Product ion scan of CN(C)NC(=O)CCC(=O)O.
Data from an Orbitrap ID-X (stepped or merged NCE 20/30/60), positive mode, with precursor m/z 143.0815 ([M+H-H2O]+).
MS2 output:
# STRONG, >30%
143.0816 44.0494
# MEDIUM, 5-30%
115.0865 72.0442 59.0602 55.0177 45.0572
# WEAK, <5%
44.0130
